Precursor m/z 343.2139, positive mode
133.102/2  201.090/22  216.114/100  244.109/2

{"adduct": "[M+H]+", "formula": "C19H26N4O2", "rdbe": "9", "name": "1-(azepan-1-yl)-2-{[5-(2-methoxyphenyl)-1H-pyrazol-3-yl](methyl)amino}ethan-1-one", "smiles": "COc1ccccc1-c1cc(N(C)CC(=O)N2CCCCCC2)n[nH]1", "instrument": "Bruker timsTOF Pro 2", "collision_energy": "40 eV", "ccs": "188.3"}
